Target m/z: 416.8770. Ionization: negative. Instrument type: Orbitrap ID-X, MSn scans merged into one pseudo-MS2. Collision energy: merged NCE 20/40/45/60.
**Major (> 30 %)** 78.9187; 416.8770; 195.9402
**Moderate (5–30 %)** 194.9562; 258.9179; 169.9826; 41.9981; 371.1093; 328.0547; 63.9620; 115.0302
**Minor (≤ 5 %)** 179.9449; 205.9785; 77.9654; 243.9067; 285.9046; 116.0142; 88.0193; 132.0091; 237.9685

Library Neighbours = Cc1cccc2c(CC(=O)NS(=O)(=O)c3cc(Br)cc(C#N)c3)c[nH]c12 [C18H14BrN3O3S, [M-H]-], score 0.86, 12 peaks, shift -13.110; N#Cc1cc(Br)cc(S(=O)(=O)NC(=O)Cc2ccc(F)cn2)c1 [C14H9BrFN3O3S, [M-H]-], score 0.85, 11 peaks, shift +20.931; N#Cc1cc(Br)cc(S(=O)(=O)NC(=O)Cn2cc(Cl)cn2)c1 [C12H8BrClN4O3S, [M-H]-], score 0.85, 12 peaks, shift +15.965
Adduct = [M-H]-
Formula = C13H8BrClN2O3S2
Fragments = 258.9179 C7H4BrN2O2S-, 243.9067 C7H3BrNO2S-, 205.9785 C8H2N2O3S-, 179.9449 C7H3BrN-, 78.9187 Br-, 77.9654 NO2S-, 63.9620 O2S-, 41.9981 CNO-
Diagnostic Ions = 78.9187 = bromide, 41.9981 = cyanate
Smiles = N#Cc1cc(Br)cc(S(=O)(=O)NC(=O)Cc2ccc(Cl)s2)c1
